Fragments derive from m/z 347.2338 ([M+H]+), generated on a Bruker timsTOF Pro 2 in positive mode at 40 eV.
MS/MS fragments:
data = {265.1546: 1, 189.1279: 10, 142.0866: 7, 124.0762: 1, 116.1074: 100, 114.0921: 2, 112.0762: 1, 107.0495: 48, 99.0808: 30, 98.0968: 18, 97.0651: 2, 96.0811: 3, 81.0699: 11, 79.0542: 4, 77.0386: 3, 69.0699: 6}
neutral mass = 346.2256
formula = C20H30N2O3
smiles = O=C(NCc1cccc(OC2CCCCC2)c1)N1CCC(CCO)C1
